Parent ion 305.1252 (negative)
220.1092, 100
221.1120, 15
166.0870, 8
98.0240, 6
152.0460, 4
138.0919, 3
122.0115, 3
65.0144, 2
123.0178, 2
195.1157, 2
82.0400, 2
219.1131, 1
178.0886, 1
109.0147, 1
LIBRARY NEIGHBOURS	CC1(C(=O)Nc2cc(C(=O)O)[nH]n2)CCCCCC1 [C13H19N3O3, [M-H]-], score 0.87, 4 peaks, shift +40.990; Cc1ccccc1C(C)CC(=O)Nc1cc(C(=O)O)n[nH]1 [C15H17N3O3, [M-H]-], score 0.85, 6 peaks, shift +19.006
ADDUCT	[M-H]-
NEUTRAL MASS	306.1328
FORMULA	C14H18N4O4
GROUPS	carboxylic acid; amide; lactam; pyrazole
SMILES	O=C(O)c1cc(NC(=O)C2CC(=O)N(C3CCCC3)C2)[nH]n1
NAME	5-(1-cyclopentyl-5-oxopyrrolidine-3-amido)-1H-pyrazole-3-carboxylic acid
INSTRUMENT	Bruker timsTOF Pro 2
COLLISION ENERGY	40 eV
CCS	190.6
